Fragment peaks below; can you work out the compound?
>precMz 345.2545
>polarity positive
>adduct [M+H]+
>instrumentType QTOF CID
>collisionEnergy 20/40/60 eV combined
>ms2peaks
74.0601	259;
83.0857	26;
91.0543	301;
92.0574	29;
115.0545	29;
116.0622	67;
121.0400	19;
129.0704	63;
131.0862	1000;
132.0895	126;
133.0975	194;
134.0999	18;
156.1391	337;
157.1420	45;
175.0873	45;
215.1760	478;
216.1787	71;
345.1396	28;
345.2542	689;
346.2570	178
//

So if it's [M+H]+, the molecule itself is 345.2545 - 1.0073 = 344.2472 Da.
Note: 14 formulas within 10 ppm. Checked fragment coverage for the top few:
C21H32N2O2 +2.5 ppm, 90%
C14H29FN8O +6.9 ppm, 46%
C18H36N2O2S -7.3 ppm, 46%
Most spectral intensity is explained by C21H32N2O2; it sits at +2.5 ppm with RDBE 7.
Observed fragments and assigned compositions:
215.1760 C11H23N2O2+, loss of C10H10
156.1391 C9H18NO+, loss of C12H15NO
133.0975 C5H13N2O2+, loss of C16H20
131.0862 C10H11+, loss of C11H22N2O2
129.0704 C10H9+, loss of C11H24N2O2
116.0622 C9H8+, loss of C12H25N2O2
91.0543 C7H7+, loss of C14H26N2O2; benzyl/tropylium
74.0601 C3H8NO+, loss of C18H25NO
Rough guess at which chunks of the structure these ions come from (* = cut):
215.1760 *N(C)C(=O)CN(CCO)C1CCC(C)C1
156.1391 *CN(CCO)C1CCC(C)C1
133.0975 *N(CCO)CC(=O)N(*)C
131.0862 *C1CCCc2ccccc21
So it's CC1CCC(N(CCO)CC(=O)N(C)C2CCCc3ccccc32)C1, which fits C21H32N2O2.
